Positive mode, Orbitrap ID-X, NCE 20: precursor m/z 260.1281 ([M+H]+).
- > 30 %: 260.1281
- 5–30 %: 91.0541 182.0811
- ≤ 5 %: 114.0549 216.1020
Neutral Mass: 259.1208
Candidate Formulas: C15H17NO3 (-0.1 ppm), C8H17N7OS (-2.7 ppm), C10H18ClN5O (+3.2 ppm), C12H18FNO4 (-4.5 ppm), C10H17F4NO2 (+4.9 ppm); 10 CHNOPSFCl formulas within 5 ppm
Formula: C15H17NO3
Precursor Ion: C15H18NO3+
Fragments: 216.1020 C13H14NO2+, 182.0811 C9H12NO3+, 114.0549 C5H8NO2+, 91.0541 C7H7+
Neutral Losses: C6H6 (benzene) to 182.0811
Smiles: O=C1N(Cc2ccccc2)CC2(OCCO2)C12CC2
